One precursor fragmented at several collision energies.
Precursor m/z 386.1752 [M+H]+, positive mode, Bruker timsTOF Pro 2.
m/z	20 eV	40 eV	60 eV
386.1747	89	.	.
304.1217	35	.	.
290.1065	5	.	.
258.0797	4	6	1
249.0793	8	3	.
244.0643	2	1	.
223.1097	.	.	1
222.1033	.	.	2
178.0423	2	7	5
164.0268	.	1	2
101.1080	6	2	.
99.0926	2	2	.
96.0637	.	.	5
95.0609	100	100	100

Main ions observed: 304.1217 C16H19ClN3O+, 95.0609 C5H7N2+. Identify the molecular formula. C20H24ClN5O. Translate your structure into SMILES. Cn1cc(CN2CCCN(C(=O)Cc3c[nH]c4ccc(Cl)cc34)CC2)cn1.
